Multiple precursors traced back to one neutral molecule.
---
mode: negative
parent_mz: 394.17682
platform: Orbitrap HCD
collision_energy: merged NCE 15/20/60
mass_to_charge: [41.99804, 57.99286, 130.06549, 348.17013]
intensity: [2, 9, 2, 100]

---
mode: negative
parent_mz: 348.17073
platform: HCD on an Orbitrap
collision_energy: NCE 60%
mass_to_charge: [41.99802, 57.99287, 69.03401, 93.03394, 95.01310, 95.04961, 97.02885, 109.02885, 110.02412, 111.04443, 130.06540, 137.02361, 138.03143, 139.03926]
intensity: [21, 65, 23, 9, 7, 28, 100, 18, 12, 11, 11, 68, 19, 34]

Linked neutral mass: 349.1786 from 394.17682 as [M+HCOO]-; 349.1780 from 348.17073 as [M-H]-
formula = C21H23N3O2
fragments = from the [M+HCOO]- precursor, 348.17013 C21H22N3O2-, 57.99286 CNO2-
class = Indoles and derivatives / Tryptamines and derivatives
smiles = Cc1[nH]c2ccccc2c1CCNCc1ccc(C=CC(=O)NO)cc1
name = Panobinostat
